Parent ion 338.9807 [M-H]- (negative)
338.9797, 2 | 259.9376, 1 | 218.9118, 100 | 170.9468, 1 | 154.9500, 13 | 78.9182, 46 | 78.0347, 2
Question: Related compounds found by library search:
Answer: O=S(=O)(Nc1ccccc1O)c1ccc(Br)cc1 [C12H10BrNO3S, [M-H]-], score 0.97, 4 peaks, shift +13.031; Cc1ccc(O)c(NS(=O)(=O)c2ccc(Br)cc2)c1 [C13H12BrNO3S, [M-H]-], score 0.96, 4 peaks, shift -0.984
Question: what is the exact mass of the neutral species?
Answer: 339.9881
Question: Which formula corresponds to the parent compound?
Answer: C13H13BrN2O2S
Question: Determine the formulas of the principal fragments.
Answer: 218.9118 C6H4BrO2S-; 154.9500 C6H4Br-; 78.9182 Br-
Question: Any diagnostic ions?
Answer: 78.9182 = bromide
Question: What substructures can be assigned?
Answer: sulfonamide, benzene ring, pyridine, aryl bromide
Question: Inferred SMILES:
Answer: CC(NS(=O)(=O)c1cccc(Br)c1)c1ccncc1
Question: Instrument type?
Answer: Bruker timsTOF Pro 2
Question: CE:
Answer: 40 eV
Question: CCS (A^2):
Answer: 165.2
